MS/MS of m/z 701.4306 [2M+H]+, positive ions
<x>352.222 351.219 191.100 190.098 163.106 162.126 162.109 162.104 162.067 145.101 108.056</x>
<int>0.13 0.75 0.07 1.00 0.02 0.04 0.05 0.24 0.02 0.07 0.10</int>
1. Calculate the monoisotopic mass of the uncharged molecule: 350.2107
2. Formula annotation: C21H26N4O
3. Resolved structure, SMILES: CC1CC(c2ccccc2)N(C(=O)C2CCN(c3cnccn3)CC2)C1
4. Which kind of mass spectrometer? Bruker timsTOF Pro 2
5. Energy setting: 60 eV
6. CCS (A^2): 265.8
